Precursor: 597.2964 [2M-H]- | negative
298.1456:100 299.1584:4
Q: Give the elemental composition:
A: C18H21NO3
Q: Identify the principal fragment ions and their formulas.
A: 298.1456 C18H20NO3-
Q: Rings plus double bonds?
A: 9
Q: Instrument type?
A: Bruker timsTOF Pro 2
Q: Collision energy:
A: 20 eV
Q: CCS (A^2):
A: 254.1
